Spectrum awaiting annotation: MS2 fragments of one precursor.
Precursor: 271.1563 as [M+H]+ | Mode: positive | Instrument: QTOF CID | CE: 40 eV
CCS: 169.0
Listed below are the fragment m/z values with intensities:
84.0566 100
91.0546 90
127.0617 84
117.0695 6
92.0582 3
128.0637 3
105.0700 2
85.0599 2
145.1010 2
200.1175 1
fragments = 127.0617 C4H7N4O+, 91.0546 C7H7+, 84.0566 C3H6N3+
formula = C15H18N4O
rdbe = 9
smiles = Cn1nncc1C(=O)NC(c1ccccc1)C1CCC1
